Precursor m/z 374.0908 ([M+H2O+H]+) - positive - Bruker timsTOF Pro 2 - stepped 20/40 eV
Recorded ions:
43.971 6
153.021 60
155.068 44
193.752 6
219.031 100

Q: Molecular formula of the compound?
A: C18H14ClN3O3
Q: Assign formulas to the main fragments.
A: 219.031 C11H8ClN2O+
Q: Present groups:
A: amide, benzene ring, pyrazole, aryl chloride
Q: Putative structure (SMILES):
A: Cc1cn(-c2ccccc2Cl)nc1C(=O)Nc1ccc2c(c1)OCO2
